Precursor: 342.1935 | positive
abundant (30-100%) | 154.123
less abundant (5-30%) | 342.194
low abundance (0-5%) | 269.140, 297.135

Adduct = [M+H]+
Neutral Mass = 341.1852
Candidate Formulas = C18H23N5O2 (+3.1 ppm), C15H27N5O2S (-6.8 ppm), C23H23N3 (-8.7 ppm); 30 CHNOPSFCl formulas within 10 ppm
Formula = C18H23N5O2
Smiles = CN(C)C(=O)C1CCCC(NC(=O)c2ncn(-c3ccccc3)n2)C1
Instrument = Bruker timsTOF Pro 2
Collision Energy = 20 eV
Ccs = 186.8
